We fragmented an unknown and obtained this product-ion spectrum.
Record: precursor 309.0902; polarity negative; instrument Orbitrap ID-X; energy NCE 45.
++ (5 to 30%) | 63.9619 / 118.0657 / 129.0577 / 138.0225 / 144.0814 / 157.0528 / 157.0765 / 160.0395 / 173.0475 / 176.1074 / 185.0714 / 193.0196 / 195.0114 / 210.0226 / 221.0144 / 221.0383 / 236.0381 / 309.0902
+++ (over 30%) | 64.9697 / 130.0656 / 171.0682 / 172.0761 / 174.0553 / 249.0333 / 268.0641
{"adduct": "[M-H]-", "formula": "C14H18N2O4S", "smiles": "COCCNS(=O)(=O)c1ccc(-c2c(C)noc2C)cc1", "name": "4-(3,5-DIMETHYL-1,2-OXAZOL-4-YL)-N-(2-METHOXYETHYL)BENZENE-1-SULFONAMIDE"}
